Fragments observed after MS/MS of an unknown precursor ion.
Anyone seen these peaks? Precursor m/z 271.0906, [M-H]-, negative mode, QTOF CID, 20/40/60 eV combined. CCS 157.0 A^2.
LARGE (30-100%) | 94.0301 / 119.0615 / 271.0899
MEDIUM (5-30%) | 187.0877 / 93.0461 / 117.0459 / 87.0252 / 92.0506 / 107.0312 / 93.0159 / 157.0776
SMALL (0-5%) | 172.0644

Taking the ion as [M-H]-, the neutral mass is 271.0906 + 1.0073 = 272.0979 Da.
Entry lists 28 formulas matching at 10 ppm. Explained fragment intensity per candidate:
C12H14F2N2O3 +2.3 ppm, 100%
C8H13FN8S +4.0 ppm, 100%
C10H11F3N6 -6.8 ppm, 100%
Equal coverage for C12H14F2N2O3 and C10H11F3N6 in the MS/MS; the formula we report is C12H14F2N2O3 (+2.3 ppm, RDBE 6).
Peak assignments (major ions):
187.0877 C11H11N2O-, loss of CH2F2O2
157.0776 C10H9N2-, loss of C2H4F2O3
119.0615 C7H7N2-, loss of C5H6F2O3
117.0459 C7H5N2-, loss of C5H8F2O3
107.0312 C4H5F2O-, loss of C8H8N2O2
94.0301 C5H4NO-, loss of C7H9F2NO2
93.0461 C5H5N2-, loss of C7H8F2O3
93.0159 C3H3F2O-, loss of C9H10N2O2
87.0252 C4H4FO-, loss of C8H9FN2O2
Possible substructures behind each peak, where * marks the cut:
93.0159 *OC(*)(C)C(F)F
ID: CC1(C(F)F)CN(c2ncccc2C(=O)O)CCO1  FORMULA: C12H14F2N2O3
